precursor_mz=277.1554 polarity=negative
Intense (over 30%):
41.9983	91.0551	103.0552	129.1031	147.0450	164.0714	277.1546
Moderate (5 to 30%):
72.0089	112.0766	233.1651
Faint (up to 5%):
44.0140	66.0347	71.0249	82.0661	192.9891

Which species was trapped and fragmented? [M-H]-. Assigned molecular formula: C15H22N2O3. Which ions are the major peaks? 164.0714 C9H10NO2-; 147.0450 C9H7O2-; 129.1031 C6H13N2O-. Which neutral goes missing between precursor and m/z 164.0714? C6H11NO. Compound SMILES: CC(C)CC(N)C(=O)NC(Cc1ccccc1)C(=O)O. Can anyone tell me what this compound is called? H-leu-phe-oh. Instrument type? Orbitrap ID-X, MSn scans merged into one pseudo-MS2. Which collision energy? merged NCE 20/30/40/60.
